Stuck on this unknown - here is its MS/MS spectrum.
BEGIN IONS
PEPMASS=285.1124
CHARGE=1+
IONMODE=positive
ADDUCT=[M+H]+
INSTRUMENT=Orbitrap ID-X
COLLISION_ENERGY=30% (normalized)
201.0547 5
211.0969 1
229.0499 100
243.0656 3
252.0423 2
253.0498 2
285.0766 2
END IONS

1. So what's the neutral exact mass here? 284.1049
2. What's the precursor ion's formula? C17H17O4+
3. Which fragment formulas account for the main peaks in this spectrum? 229.0499 C13H9O4+, 201.0547 C12H9O3+
4. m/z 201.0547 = C12H9O3+
5. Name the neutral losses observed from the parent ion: C4H8 (butene) to 229.0499
6. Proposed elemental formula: C17H16O4
7. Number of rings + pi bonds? 10
8. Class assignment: Phenylpropanoids and polyketides > Coumarins and derivatives > Furanocoumarins
9. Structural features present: methoxy, benzene ring, furan, prenyl
10. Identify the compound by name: Swietenocoumarin B
11. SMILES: COc1c2ccoc2c(CC=C(C)C)c2oc(=O)ccc12
